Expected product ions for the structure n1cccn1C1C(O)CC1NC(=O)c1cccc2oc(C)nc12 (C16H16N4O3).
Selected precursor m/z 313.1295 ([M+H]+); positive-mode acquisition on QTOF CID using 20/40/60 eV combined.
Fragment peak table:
|Ion m/z|norm. int.|
|-----|-----|
|160.0406|100|
|313.1306|39|
|132.0455|31|
|295.1200|11|
|91.0189|7|
|106.0298|7|
|104.0504|3|
|178.0508|3|
|137.0724|3|
